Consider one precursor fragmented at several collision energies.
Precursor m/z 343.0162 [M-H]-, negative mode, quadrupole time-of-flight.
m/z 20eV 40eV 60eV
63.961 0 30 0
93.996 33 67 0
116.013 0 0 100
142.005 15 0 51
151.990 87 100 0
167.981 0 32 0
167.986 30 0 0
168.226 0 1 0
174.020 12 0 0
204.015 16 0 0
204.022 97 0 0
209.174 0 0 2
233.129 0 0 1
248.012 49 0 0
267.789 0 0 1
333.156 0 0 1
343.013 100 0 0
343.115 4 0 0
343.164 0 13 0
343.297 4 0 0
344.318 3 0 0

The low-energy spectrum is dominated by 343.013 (C13H12ClN2O5S-), the high-energy spectrum by 116.013 (C7H2NO-).
Q: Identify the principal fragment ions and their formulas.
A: 248.012 C12H7ClNO3-, 204.022 C11H7ClNO-, 167.986 C7H3ClNO2-, 151.990 C7H3ClNO-, 142.005 C6H5ClNO-, 116.013 C7H2NO-, 93.996 CH4NO2S-, 63.961 O2S-
Q: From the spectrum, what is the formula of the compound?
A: C13H13ClN2O5S
Q: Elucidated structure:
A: CNS(=O)(=O)c1cc(C(=O)Nc2ccc(Cl)cc2O)c(C)o1
